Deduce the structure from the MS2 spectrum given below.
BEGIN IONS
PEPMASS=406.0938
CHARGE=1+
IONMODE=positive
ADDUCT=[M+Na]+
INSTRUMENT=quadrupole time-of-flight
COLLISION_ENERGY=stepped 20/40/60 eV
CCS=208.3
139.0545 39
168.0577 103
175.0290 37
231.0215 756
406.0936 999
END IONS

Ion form [M+Na]+; neutral M computed as 406.0938 - 22.9892 = 383.1046.
Of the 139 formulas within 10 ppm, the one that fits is C20H18ClN3O3 (+2.4 ppm, RDBE 13).
Product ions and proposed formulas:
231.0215 C13H8ClO2+, loss of C7H10N3NaO
139.0545 C11H7+, loss of C9H11ClN3NaO3
Likely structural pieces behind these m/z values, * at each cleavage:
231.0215 *C(=O)c1ccc(Oc2cccc(Cl)c2)cc1
The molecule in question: 1-[4-(3-chlorophenoxy)benzoyl]-2-(1,2,4-oxadiazol-3-yl)piperidine (C20H18ClN3O3), SMILES O=C(c1ccc(Oc2cccc(Cl)c2)cc1)N1CCCCC1c1ncon1.
